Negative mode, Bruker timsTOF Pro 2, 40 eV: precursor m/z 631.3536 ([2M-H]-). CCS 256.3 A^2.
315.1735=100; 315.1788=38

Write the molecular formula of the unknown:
C16H21FN6
